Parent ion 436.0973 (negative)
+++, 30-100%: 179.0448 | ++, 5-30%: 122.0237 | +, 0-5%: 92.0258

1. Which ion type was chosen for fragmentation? [M+HCOO]-
2. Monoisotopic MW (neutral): 391.0991
3. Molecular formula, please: C21H17N3O3S
4. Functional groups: amide, nitro, benzene ring, indole, thiophene
5. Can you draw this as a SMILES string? CN(C(=O)c1cccc([N+](=O)[O-])c1)C(c1cccs1)c1c[nH]c2ccccc12
6. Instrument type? Orbitrap ID-X
7. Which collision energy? 30% (normalized)
